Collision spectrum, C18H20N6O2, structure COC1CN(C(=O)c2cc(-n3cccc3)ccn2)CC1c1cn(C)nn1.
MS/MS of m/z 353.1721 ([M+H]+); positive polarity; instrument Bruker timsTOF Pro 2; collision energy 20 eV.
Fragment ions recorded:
S [30-100%]: 353.173 [C18H21N6O2+]
M [5-30%]: 122.084 [C7H10N2+], 143.061 [C9H7N2+], 275.130, 293.140, 294.126
W [0-5%]: 94.066, 126.092, 171.056 [C10H7N2O+], 200.082 [C11H10N3O+], 226.098 [C13H12N3O+], 325.167
CCS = 185.2
